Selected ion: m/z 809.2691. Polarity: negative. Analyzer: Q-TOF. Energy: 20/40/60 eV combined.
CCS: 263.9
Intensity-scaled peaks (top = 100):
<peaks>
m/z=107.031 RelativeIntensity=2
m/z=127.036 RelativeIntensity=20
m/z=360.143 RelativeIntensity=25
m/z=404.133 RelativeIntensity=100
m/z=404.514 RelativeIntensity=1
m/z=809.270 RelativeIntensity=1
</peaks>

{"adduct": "[2M-H]-", "precursor_ion": "C42H41F4N2O10-", "formula": "C21H21F2NO5", "groups": "carboxylic acid, amide, methoxy, benzene ring, aryl fluoride", "smiles": "COc1cc2c(cc1OC)C(CC(=O)O)N(C(=O)c1cc(F)c(C)cc1F)CC2"}
